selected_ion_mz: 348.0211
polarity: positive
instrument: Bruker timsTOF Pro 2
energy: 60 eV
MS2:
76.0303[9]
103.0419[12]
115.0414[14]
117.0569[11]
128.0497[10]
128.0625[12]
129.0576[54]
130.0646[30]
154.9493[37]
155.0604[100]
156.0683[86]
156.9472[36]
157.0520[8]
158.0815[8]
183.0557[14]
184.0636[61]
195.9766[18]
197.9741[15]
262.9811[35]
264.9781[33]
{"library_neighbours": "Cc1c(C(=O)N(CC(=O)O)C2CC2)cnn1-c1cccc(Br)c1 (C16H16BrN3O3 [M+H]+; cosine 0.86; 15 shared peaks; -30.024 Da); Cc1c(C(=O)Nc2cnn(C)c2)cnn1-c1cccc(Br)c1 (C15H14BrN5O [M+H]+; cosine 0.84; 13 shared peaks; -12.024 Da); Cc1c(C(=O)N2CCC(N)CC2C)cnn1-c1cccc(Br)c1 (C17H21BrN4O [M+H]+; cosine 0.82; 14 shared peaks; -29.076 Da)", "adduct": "[M+H]+", "formula": "C12H10BrN7O", "groups": "amide; benzene ring; pyrazole; aryl bromide", "smiles": "Cc1c(C(=O)Nc2nnn[nH]2)cnn1-c1cccc(Br)c1"}
